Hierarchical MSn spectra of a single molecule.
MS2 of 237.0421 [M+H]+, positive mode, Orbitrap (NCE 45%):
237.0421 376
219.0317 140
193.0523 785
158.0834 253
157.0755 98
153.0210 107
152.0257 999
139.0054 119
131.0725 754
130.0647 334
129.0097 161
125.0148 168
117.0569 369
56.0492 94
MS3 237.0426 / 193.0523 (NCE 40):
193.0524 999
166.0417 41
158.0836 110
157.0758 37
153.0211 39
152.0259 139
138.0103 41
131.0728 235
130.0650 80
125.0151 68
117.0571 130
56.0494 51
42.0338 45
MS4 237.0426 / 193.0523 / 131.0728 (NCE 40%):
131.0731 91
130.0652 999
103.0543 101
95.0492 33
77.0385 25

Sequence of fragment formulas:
C11H10ClN2O2+, minus CO2 gives C10H10ClN2+
FORMULA	C11H9ClN2O2
SMILES	Cc1c(C(=O)O)cnn1-c1cccc(Cl)c1
